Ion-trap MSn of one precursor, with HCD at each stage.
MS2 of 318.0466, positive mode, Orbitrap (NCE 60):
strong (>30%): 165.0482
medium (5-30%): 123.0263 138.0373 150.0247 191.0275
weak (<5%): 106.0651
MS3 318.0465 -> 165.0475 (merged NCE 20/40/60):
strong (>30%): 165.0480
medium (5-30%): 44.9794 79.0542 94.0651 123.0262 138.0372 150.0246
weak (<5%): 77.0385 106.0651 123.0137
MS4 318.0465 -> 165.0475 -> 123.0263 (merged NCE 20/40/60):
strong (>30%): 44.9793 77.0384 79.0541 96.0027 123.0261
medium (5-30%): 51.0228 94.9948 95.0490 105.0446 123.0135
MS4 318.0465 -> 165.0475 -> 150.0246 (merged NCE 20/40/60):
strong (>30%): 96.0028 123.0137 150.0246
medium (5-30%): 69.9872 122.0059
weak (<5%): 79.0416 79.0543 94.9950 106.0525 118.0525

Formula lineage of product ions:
C15H13ClN3OS+ -(C7H4ClNO)-> C8H9N2S+ -(CH2N2)-> C7H7S+
C15H13ClN3OS+ -(C7H4ClNO)-> C8H9N2S+ -(CH3)-> C7H6N2S+
Adduct	[M+H]+
Formula	C15H12ClN3OS
Smiles	Cc1cccc2sc(NC(=O)Nc3ccc(Cl)cc3)nc12
Name	N-(4-chlorophenyl)-N'-(4-methyl-1,3-benzothiazol-2-yl)urea
